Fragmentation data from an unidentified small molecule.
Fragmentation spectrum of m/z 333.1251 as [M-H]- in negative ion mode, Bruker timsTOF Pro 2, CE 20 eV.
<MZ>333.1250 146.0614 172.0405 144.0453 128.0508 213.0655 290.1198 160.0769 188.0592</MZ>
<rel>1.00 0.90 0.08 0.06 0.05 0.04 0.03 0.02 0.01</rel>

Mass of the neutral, [M-H]- basis: 333.1251 + 1.0073 = 334.1324 Da
Within 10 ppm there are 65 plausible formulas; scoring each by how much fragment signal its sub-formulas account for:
C13H18N8OS -0.2 ppm, 100%
C17H19FN2O4 -1.5 ppm, 100%
C20H18N2O3 +1.9 ppm, 100%
C15H19ClN6O +4.5 ppm, 100%
Tied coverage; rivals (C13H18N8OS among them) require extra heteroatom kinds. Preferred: C20H18N2O3, +1.9 ppm, RDBE 13.
Fragment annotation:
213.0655 C12H9N2O2-, loss of C8H8O
172.0405 C10H6NO2-, loss of C10H11NO
146.0614 C9H8NO-, loss of C11H9NO2
144.0453 C9H6NO-, loss of C11H11NO2
128.0508 C9H6N-, loss of C11H11NO3
Which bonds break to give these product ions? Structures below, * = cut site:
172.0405 *C(=O)C1CC(=O)Nc2ccccc21
146.0614 *C1CC(=O)Nc2ccccc21
144.0453 *C1CC(=O)Nc2ccccc21
All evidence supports C20H18N2O3 with the connectivity Cc1c(CNC(=O)C2CC(=O)Nc3ccccc32)oc2ccccc12.
Configuration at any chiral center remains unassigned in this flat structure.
